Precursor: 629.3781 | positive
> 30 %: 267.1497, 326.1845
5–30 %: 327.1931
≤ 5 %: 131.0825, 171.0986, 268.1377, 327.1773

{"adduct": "[2M+Na]+", "formula": "C17H25N3O2", "precursor_ion": "C34H50N6NaO4+", "smiles": "CC(C)(CC(N)=O)NCC(=O)NC(c1ccccc1)C1CC1", "instrument": "Bruker timsTOF Pro 2", "collision_energy": "stepped 20/40/60 eV", "ccs": "248.8"}
